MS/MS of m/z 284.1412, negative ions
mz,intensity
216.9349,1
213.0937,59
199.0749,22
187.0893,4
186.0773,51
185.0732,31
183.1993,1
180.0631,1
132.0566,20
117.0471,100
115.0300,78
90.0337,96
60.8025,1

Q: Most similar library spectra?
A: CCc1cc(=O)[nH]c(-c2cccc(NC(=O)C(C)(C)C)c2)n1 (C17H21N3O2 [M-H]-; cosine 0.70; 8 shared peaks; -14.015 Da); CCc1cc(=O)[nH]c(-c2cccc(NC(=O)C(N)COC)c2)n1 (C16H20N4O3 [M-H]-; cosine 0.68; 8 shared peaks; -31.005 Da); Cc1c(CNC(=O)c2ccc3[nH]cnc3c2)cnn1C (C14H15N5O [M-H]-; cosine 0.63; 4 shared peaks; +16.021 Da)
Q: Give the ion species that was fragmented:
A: [M-H]-
Q: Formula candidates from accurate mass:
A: C8H21ClFN7O (+1.6 ppm), C16H19N3O2 (+2.6 ppm), C11H19F4N3O (+7.2 ppm); 20 CHNOPSFCl formulas within 10 ppm
Q: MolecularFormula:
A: C16H19N3O2
Q: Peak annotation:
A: 187.0893 C11H11N2O-; 185.0732 C11H9N2O-; 90.0337 C6H4N-
Q: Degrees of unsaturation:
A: 9
Q: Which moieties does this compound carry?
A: amide, benzene ring, pyrimidine
Q: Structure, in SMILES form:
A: CCc1cc(=O)[nH]c(-c2cccc(NC(=O)C(C)C)c2)n1
Q: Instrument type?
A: Bruker timsTOF Pro 2
Q: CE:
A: 60 eV
Q: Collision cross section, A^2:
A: 194.1
